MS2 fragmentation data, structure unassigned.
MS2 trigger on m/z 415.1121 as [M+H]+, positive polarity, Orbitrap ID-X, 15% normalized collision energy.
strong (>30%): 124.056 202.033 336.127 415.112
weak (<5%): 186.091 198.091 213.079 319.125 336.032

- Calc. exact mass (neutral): 414.1050
- Assign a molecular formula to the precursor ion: C21H20FN2O4S+
- Annotated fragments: 336.127 C20H17FN2O2+, 202.033 C8H9FNO2S+, 124.056 C7H7FN+
- m/z 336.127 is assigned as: C20H17FN2O2+
- Which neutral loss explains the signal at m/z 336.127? CH3O2S
- Deduce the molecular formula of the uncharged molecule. C21H19FN2O4S
- Anyone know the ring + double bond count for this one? 13
- Substructure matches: amide, aniline nitrogen, sulfonamide, benzene ring, aryl fluoride
- Tentative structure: CS(=O)(=O)N(CC(=O)Nc1ccc(Oc2ccccc2)cc1)c1ccccc1F
